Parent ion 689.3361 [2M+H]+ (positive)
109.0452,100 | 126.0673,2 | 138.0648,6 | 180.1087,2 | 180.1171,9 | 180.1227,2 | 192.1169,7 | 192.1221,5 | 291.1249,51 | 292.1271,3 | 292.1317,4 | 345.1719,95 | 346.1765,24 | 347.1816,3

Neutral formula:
C18H21FN4O2
Tentative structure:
O=C(C1CCc2n[nH]c(=O)n2C1)N(Cc1ccccc1F)CC1CC1
MS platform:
Bruker timsTOF Pro 2
Collision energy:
60 eV
CCS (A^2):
262.6
